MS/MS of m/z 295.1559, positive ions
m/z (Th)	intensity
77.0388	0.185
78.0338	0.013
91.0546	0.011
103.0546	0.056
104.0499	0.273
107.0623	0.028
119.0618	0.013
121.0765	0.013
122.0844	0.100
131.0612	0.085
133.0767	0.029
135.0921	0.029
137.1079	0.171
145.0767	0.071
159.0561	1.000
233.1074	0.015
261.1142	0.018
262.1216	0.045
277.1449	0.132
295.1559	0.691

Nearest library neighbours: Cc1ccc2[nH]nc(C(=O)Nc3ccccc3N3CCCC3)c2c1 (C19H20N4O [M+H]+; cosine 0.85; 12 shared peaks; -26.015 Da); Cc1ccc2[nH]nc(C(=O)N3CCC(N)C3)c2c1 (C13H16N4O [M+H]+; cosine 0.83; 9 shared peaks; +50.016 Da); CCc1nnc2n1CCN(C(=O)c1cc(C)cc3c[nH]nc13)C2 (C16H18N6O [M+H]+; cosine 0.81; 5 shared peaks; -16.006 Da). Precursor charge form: [M+H]+. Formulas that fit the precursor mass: C17H18N4O (+1.9 ppm), C17H26S2 (+3.5 ppm), C10H15FN10 (+7.2 ppm), C14H22N4OS (-9.5 ppm); 22 CHNOPSFCl formulas within 10 ppm. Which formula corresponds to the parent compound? C17H18N4O. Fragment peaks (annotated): 277.1449 C17H17N4+; 159.0561 C9H7N2O+; 145.0767 C9H9N2+; 137.1079 C8H13N2+; 131.0612 C8H7N2+; 122.0844 C7H10N2+; 104.0499 C7H6N+; 77.0388 C6H5+. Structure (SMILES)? Cc1ccc2[nH]nc(C(=O)Nc3ccccc3N(C)C)c2c1. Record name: N-[2-(dimethylamino)phenyl]-5-methyl-1H-indazole-3-carboxamide. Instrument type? Bruker timsTOF Pro 2. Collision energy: stepped 20/40/60 eV. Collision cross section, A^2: 171.6.
